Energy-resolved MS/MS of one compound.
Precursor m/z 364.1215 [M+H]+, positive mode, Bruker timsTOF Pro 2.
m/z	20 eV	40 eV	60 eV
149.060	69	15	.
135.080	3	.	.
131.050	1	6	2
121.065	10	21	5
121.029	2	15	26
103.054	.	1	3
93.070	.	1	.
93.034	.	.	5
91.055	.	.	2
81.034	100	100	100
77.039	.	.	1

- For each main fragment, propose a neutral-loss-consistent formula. 149.060 C9H9O2+, 121.065 C8H9O+, 121.029 C7H5O2+, 81.034 C5H5O+
- MolecularFormula: C18H21NO5S
- What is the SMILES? c1(C(=O)N(Cc2ccco2)C2CCS(=O)(=O)C2)ccccc1OCC
